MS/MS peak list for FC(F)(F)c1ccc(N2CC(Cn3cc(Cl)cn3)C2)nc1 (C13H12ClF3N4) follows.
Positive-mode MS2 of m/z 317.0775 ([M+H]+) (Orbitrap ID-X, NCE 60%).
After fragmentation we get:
[175.0475,100] C7H6F3N2+ / [215.0789,29] C10H10F3N2+ / [164.0315,12] / [115.0054,7] C4H4ClN2+ / [155.0368,6] C7H8ClN2+ / [200.0553,4] C9H7F3N2+ / [148.0365,4] C6H5F3N+ / [119.0601,2] C7H7N2+
